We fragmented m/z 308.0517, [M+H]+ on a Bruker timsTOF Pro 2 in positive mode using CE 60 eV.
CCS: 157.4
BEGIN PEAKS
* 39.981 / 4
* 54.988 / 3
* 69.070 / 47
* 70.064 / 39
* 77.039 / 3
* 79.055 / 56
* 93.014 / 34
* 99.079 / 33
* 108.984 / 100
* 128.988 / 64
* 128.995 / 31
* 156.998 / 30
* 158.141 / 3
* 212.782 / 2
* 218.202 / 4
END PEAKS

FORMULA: C12H15ClFNO3S
FRAGMENTS: 128.988 C4H3NO2S+; 108.984 C6H2Cl+; 93.014 C6H2F+; 70.064 C4H8N+; 69.070 C5H9+
DIAGNOSTIC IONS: 77.039 = phenyl
SMILES: CC(NS(=O)(=O)c1c(F)cccc1Cl)C1CCCO1
